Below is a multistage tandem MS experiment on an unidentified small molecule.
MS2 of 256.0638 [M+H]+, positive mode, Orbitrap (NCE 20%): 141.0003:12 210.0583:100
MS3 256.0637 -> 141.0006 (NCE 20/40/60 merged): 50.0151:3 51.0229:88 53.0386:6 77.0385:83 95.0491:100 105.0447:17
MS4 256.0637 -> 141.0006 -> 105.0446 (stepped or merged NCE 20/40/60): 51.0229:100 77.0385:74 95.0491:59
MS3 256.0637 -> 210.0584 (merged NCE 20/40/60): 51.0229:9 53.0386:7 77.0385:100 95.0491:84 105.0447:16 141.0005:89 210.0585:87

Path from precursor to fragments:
C11H14NO4S+ -(C5H9NO2)-> C6H5O2S+
C11H14NO4S+ -(CH2O2)-> C10H12NO2S+
FORMULA	C11H13NO4S
SMILES	O=C(O)C1CCCN1S(=O)(=O)c1ccccc1
NAME	(2R)-1-(benzenesulfonyl)pyrrolidine-2-carboxylic acid
